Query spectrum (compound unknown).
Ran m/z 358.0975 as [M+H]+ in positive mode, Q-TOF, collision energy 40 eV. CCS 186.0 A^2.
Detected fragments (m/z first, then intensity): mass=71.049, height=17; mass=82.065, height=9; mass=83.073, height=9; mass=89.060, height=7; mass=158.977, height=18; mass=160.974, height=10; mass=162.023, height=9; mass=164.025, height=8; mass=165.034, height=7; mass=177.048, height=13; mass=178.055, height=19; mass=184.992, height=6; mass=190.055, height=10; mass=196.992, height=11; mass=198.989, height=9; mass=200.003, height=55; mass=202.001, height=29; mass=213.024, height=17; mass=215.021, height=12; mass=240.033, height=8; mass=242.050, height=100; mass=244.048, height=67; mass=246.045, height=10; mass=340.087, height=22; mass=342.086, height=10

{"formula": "C17H21Cl2NO3", "smiles": "CC(CO)(CO)C(=O)N1CCC(=Cc2cc(Cl)ccc2Cl)CC1"}
